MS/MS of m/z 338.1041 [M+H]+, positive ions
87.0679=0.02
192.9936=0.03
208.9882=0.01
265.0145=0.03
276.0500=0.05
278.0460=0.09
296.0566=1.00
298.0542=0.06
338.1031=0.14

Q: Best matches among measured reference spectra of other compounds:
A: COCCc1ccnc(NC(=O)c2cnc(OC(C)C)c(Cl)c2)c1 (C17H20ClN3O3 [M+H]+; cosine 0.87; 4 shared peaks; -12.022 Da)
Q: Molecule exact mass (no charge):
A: 337.0959
Q: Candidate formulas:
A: C13H21Cl2N3O3 (+2.5 ppm), C14H18F3NO3S (+2.6 ppm), C11H17ClFN5O4 (+4.5 ppm), C13H20FNO6S (-8.0 ppm); 77 CHNOPSFCl formulas within 10 ppm
Q: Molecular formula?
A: C14H18F3NO3S
Q: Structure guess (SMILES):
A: O=C(C(C)S(=O)(=O)c1cccc(C(F)(F)F)c1)N(C)C(C)C
Q: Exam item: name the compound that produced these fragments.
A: N-methyl-N-(propan-2-yl)-2-[3-(trifluoromethyl)benzenesulfonyl]propanamide
Q: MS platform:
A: Bruker timsTOF Pro 2
Q: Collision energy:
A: 20 eV
Q: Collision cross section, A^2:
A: 168.5
